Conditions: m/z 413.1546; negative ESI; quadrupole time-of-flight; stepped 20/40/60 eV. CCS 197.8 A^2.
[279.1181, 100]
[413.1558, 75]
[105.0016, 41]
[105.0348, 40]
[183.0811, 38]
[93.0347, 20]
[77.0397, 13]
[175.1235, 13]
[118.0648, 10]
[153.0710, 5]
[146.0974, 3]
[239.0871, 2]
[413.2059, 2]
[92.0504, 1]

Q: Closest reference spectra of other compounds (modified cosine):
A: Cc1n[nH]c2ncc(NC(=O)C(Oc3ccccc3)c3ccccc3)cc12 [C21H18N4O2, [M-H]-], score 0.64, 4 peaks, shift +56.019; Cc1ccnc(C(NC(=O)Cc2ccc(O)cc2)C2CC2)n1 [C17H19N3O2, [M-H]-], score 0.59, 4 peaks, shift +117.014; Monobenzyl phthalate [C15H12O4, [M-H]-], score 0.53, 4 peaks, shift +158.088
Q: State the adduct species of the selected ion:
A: [M-H]-
Q: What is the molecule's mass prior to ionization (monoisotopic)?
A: 414.1613
Q: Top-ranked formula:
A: C22H26N2O4S
Q: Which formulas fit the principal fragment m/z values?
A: 118.0648 C8H8N-; 105.0348 C7H5O-; 105.0016 C3H5O2S-; 93.0347 C6H5O-; 77.0397 C6H5-
Q: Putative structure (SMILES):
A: O=C(NC1CCN(S(=O)(=O)C2CC2)CC1)C(Oc1ccccc1)c1ccccc1
